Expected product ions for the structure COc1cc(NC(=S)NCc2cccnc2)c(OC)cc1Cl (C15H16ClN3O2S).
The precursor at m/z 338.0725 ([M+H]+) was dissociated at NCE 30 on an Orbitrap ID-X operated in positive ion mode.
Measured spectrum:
92.049; 86
93.057; 122
109.076; 86
126.037; 95
151.032; 999
173.024; 27
188.047; 100
338.072; 53
